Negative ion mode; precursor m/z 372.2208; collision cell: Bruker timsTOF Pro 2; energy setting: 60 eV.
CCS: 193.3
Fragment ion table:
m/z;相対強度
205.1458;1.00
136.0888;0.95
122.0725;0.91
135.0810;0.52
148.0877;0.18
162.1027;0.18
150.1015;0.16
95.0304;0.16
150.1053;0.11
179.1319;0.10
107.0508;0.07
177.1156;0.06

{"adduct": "[M-H]-", "neutral_mass": "373.2278", "precursor_ion": "C20H27FN5O-", "fragments": "205.1458 C11H17N4-, 148.0877 C8H10N3-, 122.0725 C6H8N3-", "formula": "C20H28FN5O", "rdbe": "9", "groups": "amide; tertiary amine; benzene ring; piperidine; aryl fluoride", "smiles": "CCc1nc(C2CCN(C(C)C(=O)N(C)Cc3cccc(F)c3)CC2)n[nH]1"}
